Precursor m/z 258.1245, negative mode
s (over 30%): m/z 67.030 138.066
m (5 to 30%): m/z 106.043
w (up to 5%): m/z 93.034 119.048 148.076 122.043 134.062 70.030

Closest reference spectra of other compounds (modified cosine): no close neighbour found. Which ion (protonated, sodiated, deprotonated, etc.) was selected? [M-H]-. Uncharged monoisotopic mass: 259.1321. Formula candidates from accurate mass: C14H17N3O2 (-1.2 ppm), C11H21ClF3N (+1.2 ppm), C6H19ClFN7O (-2.3 ppm), C7H17N9S (-3.8 ppm), C9H20F3N3S (-4.7 ppm); 14 CHNOPSFCl formulas within 10 ppm. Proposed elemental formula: C14H17N3O2. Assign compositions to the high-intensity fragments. 138.066 C6H8N3O-; 93.034 C6H5O-; 67.030 C3H3N2-. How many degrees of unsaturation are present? 8. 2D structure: O=C(CCn1cccn1)NCCc1ccc(O)cc1. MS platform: Bruker timsTOF Pro 2. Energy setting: 40 eV. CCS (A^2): 159.4.
